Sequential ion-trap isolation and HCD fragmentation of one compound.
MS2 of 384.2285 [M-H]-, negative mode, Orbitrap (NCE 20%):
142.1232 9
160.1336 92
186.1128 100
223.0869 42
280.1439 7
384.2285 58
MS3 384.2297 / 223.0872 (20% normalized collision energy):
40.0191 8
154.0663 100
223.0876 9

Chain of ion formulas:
C22H30N3O3-, minus C8H19NO2 gives C14H11N2O-
Question: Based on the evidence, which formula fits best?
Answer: C22H31N3O3
Question: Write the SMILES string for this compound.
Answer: CC(NC(=O)NC(CO)CC(O)C(C)(C)C)c1ccc(-c2ccncc2)cc1
Question: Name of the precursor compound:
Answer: 3-(1,4-dihydroxy-5,5-dimethylhexan-2-yl)-1-{1-[4-(pyridin-4-yl)phenyl]ethyl}urea
